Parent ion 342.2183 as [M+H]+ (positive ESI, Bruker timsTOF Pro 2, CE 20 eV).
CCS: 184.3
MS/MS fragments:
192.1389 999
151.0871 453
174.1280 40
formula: C20H27N3O2
precursor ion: C20H28N3O2+
smiles: N1(Cc2ccc(C(=O)N(C)C)[nH]2)CCCC(CO)(c2ccccc2)C1
